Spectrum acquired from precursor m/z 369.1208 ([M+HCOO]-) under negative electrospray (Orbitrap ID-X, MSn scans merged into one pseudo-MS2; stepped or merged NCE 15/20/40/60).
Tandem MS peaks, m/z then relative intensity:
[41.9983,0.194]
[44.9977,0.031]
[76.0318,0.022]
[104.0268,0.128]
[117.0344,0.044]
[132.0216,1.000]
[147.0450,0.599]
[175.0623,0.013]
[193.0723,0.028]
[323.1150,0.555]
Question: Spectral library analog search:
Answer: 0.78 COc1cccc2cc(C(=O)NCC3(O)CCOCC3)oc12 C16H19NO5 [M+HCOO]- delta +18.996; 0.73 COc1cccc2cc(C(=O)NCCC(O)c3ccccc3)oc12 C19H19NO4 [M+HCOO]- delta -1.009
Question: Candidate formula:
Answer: C17H16N4O3
Question: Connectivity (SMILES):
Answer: COc1cccc2cc(C(=O)NC3CN(c4cnccn4)C3)oc12
Question: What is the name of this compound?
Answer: 7-methoxy-N-[1-(pyrazin-2-yl)azetidin-3-yl]-1-benzofuran-2-carboxamide
